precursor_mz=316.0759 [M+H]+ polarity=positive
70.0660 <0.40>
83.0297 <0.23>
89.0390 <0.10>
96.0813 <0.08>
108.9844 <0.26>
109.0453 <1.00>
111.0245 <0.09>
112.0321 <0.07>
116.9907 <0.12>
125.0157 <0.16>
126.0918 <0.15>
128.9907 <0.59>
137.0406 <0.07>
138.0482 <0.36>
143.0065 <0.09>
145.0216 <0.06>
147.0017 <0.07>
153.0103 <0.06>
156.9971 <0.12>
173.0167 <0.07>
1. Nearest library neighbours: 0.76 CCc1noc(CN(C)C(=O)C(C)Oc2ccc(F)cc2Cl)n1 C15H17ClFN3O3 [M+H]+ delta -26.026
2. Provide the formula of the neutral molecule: C14H15ClFNO4
3. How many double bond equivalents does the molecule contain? 7
4. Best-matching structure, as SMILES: c1(F)ccc(OC(C)C(=O)N2CCCC2C(=O)O)c(Cl)c1
5. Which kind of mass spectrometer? Bruker timsTOF Pro 2
6. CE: 60 eV
7. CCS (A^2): 165.7
